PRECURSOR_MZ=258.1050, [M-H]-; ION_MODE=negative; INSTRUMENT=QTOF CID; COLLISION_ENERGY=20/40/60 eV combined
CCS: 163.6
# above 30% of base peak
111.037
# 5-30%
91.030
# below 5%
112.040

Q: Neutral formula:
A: C14H14FN3O
Q: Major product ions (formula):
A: 111.037 C5H4FN2-, 91.030 C5H3N2-
Q: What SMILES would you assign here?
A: CC(NC(=O)Nc1ccncc1F)c1ccccc1
